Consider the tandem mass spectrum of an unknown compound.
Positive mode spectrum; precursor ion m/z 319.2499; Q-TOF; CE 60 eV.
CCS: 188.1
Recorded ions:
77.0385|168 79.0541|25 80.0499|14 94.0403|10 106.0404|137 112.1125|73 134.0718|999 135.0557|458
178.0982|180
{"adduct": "[M+H]+", "fragments": "178.0982 C9H12N3O+, 135.0557 C7H7N2O+, 134.0718 C7H8N3+, 112.1125 C7H14N+", "formula": "C18H30N4O", "rdbe": "6", "groups": "amide; tertiary amine; piperidine; pyrazole", "name": "1-tert-butyl-3-cyclopropyl-N-[2-(piperidin-1-yl)ethyl]-1H-pyrazole-5-carboxamide", "smiles": "CC(C)(C)n1nc(C2CC2)cc1C(=O)NCCN1CCCCC1"}
